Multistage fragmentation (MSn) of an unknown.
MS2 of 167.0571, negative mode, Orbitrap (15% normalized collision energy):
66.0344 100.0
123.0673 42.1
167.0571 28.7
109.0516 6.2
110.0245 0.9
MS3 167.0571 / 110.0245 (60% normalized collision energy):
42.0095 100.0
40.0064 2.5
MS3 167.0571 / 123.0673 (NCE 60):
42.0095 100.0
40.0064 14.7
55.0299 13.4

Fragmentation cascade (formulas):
C6H7N4O2-, minus CH3N3 gives C5H4NO2-
C6H7N4O2-, minus CO2 gives C5H7N4-
Adduct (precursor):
[M-H]-
Write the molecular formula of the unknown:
C6H8N4O2
Which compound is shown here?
2-(5-cyclopropyl-1H-1,2,3,4-tetrazol-1-yl)acetic acid
Any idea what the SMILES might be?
O=C(O)Cn1nnnc1C1CC1
